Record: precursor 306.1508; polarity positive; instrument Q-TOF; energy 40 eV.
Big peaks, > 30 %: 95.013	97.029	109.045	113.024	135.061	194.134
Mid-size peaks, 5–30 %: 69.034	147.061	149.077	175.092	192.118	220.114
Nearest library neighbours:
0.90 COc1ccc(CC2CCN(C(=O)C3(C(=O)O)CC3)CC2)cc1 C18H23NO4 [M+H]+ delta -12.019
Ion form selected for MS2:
[M+H]+
Formulas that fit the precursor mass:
C10H20FN7OS (+0.4 ppm), C8H22F2N5O3P (+2.3 ppm), C17H20FNO3 (+2.6 ppm), C15H17F2N5 (-5.5 ppm); 26 CHNOPSFCl formulas within 10 ppm
Suggest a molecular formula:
C17H20FNO3
Which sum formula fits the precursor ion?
C17H21FNO3+
Which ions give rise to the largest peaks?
135.061 C9H8F+, 113.024 C5H5O3+, 109.045 C7H6F+, 97.029 C5H5O2+, 95.013 C5H3O2+
Anyone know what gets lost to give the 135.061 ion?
C8H13NO3
Structural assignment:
O=C(O)C1(C(=O)N2CCC(Cc3cccc(F)c3)CC2)CC1
